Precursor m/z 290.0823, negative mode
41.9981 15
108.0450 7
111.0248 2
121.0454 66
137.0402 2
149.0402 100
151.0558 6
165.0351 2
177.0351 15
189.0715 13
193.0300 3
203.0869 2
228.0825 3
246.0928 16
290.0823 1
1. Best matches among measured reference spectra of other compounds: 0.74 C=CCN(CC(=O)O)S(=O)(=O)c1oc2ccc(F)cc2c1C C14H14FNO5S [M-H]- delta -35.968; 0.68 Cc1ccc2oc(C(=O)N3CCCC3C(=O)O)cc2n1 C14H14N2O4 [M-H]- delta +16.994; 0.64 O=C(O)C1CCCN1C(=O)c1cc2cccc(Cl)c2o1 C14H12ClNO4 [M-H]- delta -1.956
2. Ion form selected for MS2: [M-H]-
3. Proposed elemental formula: C15H14FNO4
4. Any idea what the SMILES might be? C(=O)(c1oc2c(F)cccc2c1C)N1CCCC1C(=O)O
5. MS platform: Orbitrap ID-X
6. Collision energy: NCE 30
